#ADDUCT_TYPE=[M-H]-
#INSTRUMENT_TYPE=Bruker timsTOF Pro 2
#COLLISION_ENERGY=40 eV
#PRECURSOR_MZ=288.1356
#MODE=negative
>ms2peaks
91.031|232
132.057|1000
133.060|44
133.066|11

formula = C15H19N3O3
smiles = Cc1nc(NCC(C(=O)O)C2CCOCC2)ccc1C#N
